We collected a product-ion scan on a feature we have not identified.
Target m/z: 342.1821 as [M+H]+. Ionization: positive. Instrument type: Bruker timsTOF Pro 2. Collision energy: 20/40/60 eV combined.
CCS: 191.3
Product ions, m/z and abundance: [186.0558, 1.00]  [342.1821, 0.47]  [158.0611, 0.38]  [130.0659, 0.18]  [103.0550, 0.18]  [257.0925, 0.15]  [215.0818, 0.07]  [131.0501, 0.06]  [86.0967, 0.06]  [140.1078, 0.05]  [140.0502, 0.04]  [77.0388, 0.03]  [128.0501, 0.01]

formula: C19H23N3O3
smiles: Cc1nc(-c2ccco2)ccc1C(=O)NCCC(=O)N1CCCCC1
